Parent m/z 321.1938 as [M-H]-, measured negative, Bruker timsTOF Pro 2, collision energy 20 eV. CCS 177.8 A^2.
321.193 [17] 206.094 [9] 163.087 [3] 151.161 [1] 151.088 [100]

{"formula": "C16H26N4O3", "precursor_ion": "C16H25N4O3-", "fragments": "206.094 C10H12N3O2-; 151.088 C8H11N2O-", "smiles": "CC(O)C1CCCN1C(=O)NCC1CCCOC1c1cn[nH]c1", "name": "(2R)-2-(1-hydroxyethyl)-N-{[(2RS,3SR)-2-(1H-pyrazol-4-yl)oxan-3-yl]methyl}pyrrolidine-1-carboxamide"}
